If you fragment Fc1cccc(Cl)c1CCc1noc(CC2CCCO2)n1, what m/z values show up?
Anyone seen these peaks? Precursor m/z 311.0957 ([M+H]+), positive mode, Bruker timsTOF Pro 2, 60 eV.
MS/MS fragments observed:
71.050 178
95.030 60
123.995 55
124.056 999
126.034 97
127.042 78
128.991 139
136.056 81
137.064 142
144.002 61
146.041 184
148.056 96
155.006 74
156.002 85
158.017 692
162.011 218
163.067 380
164.075 264
171.013 193
182.017 201
